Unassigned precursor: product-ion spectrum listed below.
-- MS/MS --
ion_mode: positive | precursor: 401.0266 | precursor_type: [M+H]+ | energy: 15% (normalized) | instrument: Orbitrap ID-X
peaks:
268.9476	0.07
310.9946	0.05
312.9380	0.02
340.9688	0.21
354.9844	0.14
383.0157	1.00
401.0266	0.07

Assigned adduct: [M+H]+. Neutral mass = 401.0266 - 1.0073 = 400.0193 Da.
The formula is C16H18BrClN2O3 (+1.0 ppm, RDBE 8).
Identify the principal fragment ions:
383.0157 C16H17BrClN2O2+, loss of water (H2O)
354.9844 C14H13BrClN2O2+, loss of ethanol (C2H6O)
340.9688 C13H11BrClN2O2+, loss of C3H8O
310.9946 C13H13BrClN2+, loss of C3H6O3
268.9476 C10H7BrClN2+, loss of C6H12O3
Conclusion: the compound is CCOC(=O)c1nc(Br)n(C(C)C)c1C(O)c1ccc(Cl)cc1, formula C16H18BrClN2O3.
